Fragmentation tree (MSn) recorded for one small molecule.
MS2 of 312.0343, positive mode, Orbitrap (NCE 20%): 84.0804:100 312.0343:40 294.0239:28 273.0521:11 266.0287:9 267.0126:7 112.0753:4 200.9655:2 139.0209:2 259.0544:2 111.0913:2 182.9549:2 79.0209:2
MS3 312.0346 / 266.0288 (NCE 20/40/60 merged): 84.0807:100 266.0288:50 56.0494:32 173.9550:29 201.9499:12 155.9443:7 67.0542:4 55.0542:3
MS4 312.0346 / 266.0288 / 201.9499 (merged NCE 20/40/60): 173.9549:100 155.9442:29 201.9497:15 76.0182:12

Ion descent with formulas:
C12H15BrN3O2+, minus CH2O2 gives C11H13BrN3+
Adduct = [M+H]+
Formula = C12H14BrN3O2
Smiles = O=C(NC1CCCCNC1=O)c1ccc(Br)cn1
